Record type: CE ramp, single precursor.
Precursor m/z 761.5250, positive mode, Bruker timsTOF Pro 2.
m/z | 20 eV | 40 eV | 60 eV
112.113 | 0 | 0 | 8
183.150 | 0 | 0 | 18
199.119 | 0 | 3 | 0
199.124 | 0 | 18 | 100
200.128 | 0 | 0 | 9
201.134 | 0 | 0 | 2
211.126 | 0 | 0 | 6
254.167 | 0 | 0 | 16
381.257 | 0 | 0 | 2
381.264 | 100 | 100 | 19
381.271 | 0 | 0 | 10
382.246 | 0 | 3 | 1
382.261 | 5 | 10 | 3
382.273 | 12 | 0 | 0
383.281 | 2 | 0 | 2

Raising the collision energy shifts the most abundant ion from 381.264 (C23H33N4O+) to 199.124 (C13H15N2+).
adduct	[2M+H]+
fragments	381.264 C23H33N4O+; 254.167 C16H20N3+; 199.124 C13H15N2+; 183.150 C10H19N2O+
formula	C23H32N4O
smiles	CC(C(=O)NC1CCCCC1)N1CCc2c(ncn2CCc2ccccc2)C1
